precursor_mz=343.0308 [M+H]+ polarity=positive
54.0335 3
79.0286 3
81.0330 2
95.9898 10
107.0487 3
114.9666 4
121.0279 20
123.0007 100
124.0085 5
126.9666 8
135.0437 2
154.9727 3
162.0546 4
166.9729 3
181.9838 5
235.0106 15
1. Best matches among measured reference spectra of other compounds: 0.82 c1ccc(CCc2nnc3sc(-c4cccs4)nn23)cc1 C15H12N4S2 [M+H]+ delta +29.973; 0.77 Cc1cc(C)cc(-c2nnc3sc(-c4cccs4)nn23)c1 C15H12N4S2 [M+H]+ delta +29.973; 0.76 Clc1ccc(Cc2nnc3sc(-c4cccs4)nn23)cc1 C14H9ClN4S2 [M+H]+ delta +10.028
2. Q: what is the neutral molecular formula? C15H10N4O2S2
3. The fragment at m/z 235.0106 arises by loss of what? C6H4O2
4. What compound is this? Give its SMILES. c1csc(-c2nn3c(C4COc5ccccc5O4)nnc3s2)c1
5. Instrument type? Orbitrap ID-X
6. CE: 60% (normalized)
